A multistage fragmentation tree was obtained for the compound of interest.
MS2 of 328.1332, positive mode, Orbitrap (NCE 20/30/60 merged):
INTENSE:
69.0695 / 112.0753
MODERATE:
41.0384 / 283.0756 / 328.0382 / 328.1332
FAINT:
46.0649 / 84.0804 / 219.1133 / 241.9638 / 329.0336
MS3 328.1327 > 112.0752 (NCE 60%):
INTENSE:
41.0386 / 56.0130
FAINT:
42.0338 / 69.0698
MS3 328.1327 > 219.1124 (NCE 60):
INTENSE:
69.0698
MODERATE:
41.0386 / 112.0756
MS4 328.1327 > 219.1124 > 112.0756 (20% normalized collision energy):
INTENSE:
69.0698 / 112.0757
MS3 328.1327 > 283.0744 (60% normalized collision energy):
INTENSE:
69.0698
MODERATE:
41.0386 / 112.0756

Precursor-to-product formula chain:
C14H22N3O4S+ -(C8H12N2O3S)-> C6H10NO+
C14H22N3O4S+ -(C2H7NO2S)-> C12H15N2O2+ -(C6H5NO)-> C6H10NO+
C14H22N3O4S+ -(C2H7N)-> C12H15N2O4S+
Q: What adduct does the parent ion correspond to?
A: [M+H]+
Q: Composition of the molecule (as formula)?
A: C14H21N3O4S
Q: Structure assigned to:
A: 3-((Dimethylsulfamoyl)amino)phenyl piperidine-1-carboxylate
Q: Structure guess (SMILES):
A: CN(C)S(=O)(=O)Nc1cccc(OC(=O)N2CCCCC2)c1
